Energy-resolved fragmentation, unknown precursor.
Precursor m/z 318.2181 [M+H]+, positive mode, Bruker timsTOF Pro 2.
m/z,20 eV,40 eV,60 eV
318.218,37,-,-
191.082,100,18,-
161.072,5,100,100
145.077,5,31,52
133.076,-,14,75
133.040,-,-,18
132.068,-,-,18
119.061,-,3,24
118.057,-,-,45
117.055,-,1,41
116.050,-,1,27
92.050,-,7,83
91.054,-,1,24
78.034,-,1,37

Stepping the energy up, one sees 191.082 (C10H11N2O2+) lose its lead to 161.072 (C9H9N2O+).
FRAGMENTS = 191.082 C10H11N2O2+; 161.072 C9H9N2O+; 145.077 C9H9N2+; 133.076 C8H9N2+; 133.040 C7H5N2O+; 132.068 C8H8N2+; 119.061 C7H7N2+; 116.050 C8H6N+
FORMULA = C18H27N3O2
SMILES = O=C(c1cccnc1N1CCOCC1)N(C)C1CCC(C)CC1
